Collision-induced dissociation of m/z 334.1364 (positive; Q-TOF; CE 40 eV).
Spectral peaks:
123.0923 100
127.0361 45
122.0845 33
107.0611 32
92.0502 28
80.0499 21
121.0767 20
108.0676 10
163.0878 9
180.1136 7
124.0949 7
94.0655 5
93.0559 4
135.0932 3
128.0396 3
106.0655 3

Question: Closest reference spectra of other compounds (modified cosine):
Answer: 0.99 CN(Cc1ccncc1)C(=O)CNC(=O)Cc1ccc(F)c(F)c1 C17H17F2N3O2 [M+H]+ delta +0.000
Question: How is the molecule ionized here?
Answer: [M+H]+
Question: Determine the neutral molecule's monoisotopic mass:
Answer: 333.1289
Question: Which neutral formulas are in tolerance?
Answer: C17H17F2N3O2 (+0.7 ppm), C11H19N5O7 (+2.0 ppm), C9H24N3O8P (-2.9 ppm), C13H13F2N9 (+8.8 ppm); 53 CHNOPSFCl formulas within 10 ppm
Question: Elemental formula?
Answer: C17H17F2N3O2
Question: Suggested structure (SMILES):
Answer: C(C(=O)NCC(=O)N(C)Cc1ccncc1)c1c(F)cccc1F
